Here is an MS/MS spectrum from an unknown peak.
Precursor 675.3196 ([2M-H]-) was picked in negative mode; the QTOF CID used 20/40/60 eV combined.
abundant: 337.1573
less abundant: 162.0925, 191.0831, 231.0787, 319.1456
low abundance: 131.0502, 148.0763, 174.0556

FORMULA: C20H22N2O3
NAME: 3-(4-hydroxy-2,3-dihydro-1H-inden-1-yl)-1-[(2-hydroxy-2,3-dihydro-1H-inden-2-yl)methyl]urea
SMILES: O=C(NCC1(O)Cc2ccccc2C1)NC1CCc2c(O)cccc21
